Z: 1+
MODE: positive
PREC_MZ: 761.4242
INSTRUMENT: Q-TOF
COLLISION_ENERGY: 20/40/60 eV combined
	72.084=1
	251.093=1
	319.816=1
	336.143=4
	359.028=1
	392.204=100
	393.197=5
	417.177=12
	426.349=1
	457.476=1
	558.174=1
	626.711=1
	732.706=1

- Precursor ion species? [2M+Na]+
- Provide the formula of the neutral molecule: C20H27N5O2
- What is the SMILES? CC(C)(C)n1cc(C(=O)Nc2ccc(C(=O)N3CCCCCC3)cc2)nn1
- Title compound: N-[4-(azepane-1-carbonyl)phenyl]-1-tert-butyl-1H-1,2,3-triazole-4-carboxamide
